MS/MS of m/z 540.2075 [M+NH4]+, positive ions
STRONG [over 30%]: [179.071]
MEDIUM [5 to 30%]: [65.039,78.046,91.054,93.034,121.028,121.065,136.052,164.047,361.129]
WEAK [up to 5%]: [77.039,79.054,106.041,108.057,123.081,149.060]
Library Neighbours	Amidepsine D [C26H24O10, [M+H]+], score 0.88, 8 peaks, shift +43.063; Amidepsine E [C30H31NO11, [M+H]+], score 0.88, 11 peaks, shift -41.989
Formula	C25H30O12
Diagnostic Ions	77.039 = phenyl
Groups	ester, alcohol, methoxy, glycoside, benzene ring
Smiles	COC(=O)c1c(C)cc(OC(=O)c2c(C)cc(OC)cc2OC)cc1OC1OC(CO)C(O)C(O)C1O
Instrument	Orbitrap ID-X, MSn scans merged into one pseudo-MS2
Collision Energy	merged NCE 15/20/40/60
